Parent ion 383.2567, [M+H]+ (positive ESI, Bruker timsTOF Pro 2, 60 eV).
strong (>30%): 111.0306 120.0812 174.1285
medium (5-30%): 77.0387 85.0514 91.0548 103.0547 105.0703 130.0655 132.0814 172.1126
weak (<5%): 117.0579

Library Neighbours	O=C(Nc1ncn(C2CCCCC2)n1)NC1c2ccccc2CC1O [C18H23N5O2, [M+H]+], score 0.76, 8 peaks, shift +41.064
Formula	C21H30N6O
Diagnostic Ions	91.0548 = benzyl/tropylium; 77.0387 = phenyl
Smiles	N(C(=O)Nc1ncn(C2CCCCC2)n1)C(CN1CCCC1)c1ccccc1
